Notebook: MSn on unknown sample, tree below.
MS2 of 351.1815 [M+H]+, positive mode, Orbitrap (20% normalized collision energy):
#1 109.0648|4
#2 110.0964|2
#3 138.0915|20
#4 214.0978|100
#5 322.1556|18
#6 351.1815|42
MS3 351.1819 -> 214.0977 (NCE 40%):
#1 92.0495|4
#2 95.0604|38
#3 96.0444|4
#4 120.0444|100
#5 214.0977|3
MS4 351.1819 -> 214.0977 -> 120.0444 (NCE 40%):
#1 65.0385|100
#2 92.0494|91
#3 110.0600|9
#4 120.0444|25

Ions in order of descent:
C20H23N4O2+ -(C8H11NO)-> C12H12N3O+ -(C5H6N2)-> C7H6NO+
1. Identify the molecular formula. C20H22N4O2
2. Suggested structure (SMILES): O=C(Nc1cccnc1)c1ccc(NC(=O)C2CC23CCNCC3)cc1
